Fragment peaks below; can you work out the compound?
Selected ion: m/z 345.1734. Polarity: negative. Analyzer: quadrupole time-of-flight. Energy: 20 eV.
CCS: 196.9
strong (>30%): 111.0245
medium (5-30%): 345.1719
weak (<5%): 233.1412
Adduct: [M-H]-
Formula: C18H23FN4O2
Smiles: COC1CC(c2nc(C3CC3)n[nH]2)N(CCOc2ccc(F)cc2)C1
